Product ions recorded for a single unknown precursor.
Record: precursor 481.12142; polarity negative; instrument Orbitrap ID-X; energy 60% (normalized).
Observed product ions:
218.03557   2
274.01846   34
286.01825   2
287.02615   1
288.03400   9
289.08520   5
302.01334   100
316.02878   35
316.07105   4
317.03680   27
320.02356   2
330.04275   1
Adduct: [M+Cl]-
Neutral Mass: 446.1521
Precursor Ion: C22H24Cl2FN4O3-
Fragments: 302.01334 C14H6ClFN3O2-; 288.03400 C14H8ClFN3O-; 274.01846 C13H6ClFN3O-
Formula: C22H24ClFN4O3
Rdbe: 12
Class: Organoheterocyclic compounds > Diazanaphthalenes > Benzodiazines
Groups: methoxy; tertiary amine; aniline nitrogen; benzene ring; morpholine; pyrimidine; aryl fluoride
Smiles: COc1cc2ncnc(Nc3ccc(F)c(Cl)c3)c2cc1OCCCN1CCOCC1
Name: Gefitinib
